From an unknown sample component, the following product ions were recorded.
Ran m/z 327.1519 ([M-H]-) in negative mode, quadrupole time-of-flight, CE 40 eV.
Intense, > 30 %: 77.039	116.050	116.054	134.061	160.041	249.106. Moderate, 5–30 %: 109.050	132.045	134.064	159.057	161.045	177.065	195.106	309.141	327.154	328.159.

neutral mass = 328.1587
precursor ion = C19H20FN2O2-
fragments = 309.141 C19H18FN2O-, 249.106 C13H14FN2O2-, 195.106 C11H14FNO-, 160.041 C9H6NO2-, 134.061 C8H8NO-, 132.045 C8H6NO-, 116.050 C8H6N-, 77.039 C6H5-
neutral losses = H2O (water) to 309.141, C6H6 (benzene) to 249.106
formula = C19H21FN2O2
rdbe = 10
groups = amide; benzene ring; aryl fluoride
smiles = CC(CCc1cccc(F)c1)NC(=O)CNC(=O)c1ccccc1
